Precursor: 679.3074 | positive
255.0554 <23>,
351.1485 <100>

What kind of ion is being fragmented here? [2M+Na]+
Candidate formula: C19H21FN2O2
Can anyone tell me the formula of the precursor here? C38H42F2N4NaO4+
Exercise: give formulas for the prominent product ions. 351.1485 C19H21FN2NaO2+
Predicted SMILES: CC1(C)CN(C(=O)Cc2coc(-c3ccc(F)cc3)n2)C1C1CC1
MS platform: Bruker timsTOF Pro 2
Which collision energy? 60 eV
Collision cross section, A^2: 254.0
